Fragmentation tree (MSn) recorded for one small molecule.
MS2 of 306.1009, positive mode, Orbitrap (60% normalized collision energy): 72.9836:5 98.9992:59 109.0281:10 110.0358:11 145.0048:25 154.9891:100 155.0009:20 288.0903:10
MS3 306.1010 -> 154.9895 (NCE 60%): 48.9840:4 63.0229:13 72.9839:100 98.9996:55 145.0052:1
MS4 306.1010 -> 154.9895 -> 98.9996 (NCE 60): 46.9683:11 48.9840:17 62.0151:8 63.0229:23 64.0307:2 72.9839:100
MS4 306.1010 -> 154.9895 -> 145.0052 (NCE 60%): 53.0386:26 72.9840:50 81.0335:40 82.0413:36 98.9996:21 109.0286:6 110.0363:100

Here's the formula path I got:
C15H17ClN3O2+ -(C8H13N3)-> C7H4ClO2+ -(C2O2)-> C5H4Cl+
Q: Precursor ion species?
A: [M+H]+
Q: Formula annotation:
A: C15H16ClN3O2
Q: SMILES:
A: O=C(Nc1cc(C2CCCC2)[nH]n1)c1cc(O)ccc1Cl
Q: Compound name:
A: 2-chloro-N-(5-cyclopentyl-1H-pyrazol-3-yl)-5-hydroxybenzamide
